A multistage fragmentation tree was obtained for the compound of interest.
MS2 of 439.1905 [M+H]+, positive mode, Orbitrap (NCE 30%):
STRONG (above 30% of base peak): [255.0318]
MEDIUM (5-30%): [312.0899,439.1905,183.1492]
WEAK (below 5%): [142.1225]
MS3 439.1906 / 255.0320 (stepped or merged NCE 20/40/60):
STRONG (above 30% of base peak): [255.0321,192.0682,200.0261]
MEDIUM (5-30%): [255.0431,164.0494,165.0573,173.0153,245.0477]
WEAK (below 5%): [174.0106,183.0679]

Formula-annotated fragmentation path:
C24H28ClN4O2+, minus C10H20N2O gives C14H8ClN2O+
Q: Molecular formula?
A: C24H27ClN4O2
Q: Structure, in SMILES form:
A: O=C(c1ccc2ncn(-c3ccc(Cl)cc3)c2c1)N1CCCN(CC2CCCO2)CC1
